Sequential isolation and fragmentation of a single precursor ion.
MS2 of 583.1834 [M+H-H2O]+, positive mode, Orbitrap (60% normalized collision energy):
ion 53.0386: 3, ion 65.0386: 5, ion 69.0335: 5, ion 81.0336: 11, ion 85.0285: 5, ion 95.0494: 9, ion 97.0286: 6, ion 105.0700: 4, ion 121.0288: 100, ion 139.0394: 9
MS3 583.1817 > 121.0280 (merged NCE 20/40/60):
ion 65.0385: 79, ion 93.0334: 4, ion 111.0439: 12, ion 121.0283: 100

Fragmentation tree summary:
C30H31O12+ -(C23H26O10)-> C7H5O2+
Question: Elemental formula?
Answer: C30H32O13
Question: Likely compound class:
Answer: Lipids and lipid-like molecules > Prenol lipids
Question: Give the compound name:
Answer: mudanpioside C
Question: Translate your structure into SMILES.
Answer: CC12CC3(O)OC(O1)C1(COC(=O)c4ccccc4)C3CC21OC1OC(COC(=O)c2ccc(O)cc2)C(O)C(O)C1O
